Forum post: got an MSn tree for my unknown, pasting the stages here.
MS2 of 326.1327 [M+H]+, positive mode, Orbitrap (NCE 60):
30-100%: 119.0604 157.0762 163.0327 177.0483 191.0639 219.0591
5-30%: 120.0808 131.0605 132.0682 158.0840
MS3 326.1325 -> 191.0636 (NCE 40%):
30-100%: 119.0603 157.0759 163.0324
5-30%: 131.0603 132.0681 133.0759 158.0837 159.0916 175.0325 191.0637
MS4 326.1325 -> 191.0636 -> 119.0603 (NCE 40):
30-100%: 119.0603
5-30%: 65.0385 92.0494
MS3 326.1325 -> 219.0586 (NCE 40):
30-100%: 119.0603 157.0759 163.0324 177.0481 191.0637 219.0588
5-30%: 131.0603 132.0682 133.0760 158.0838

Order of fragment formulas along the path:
C18H20N3OS+ -(C8H9NO)-> C10H11N2S+ -(C3H4S)-> C7H7N2+
C18H20N3OS+ -(C7H9N)-> C11H11N2OS+
Q: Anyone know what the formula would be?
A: C18H19N3OS
Q: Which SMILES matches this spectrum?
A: c12ccccc1nc(SCC(=O)Nc1ccc(C)cc1)n2CC
